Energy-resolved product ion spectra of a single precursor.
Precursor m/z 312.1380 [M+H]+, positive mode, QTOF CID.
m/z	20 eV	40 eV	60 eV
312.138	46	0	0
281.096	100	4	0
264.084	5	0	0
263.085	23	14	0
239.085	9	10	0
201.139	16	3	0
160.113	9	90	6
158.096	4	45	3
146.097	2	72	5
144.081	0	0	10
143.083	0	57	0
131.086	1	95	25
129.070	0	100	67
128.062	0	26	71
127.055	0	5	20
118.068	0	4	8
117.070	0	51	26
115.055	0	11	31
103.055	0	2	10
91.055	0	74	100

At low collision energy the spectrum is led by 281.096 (C13H17N2O3S+); at high energy, 91.055 (C7H7+) takes over.
Question: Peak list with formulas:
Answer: 281.096 C13H17N2O3S+, 263.085 C13H15N2O2S+, 239.085 C11H15N2O2S+, 201.139 C13H17N2+, 160.113 C11H14N+, 158.096 C11H12N+, 146.097 C10H12N+, 131.086 C10H11+
Question: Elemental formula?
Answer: C14H21N3O3S
Question: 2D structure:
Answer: CNS(=O)(=O)CC(=O)N1CC(CN)C(c2ccccc2)C1
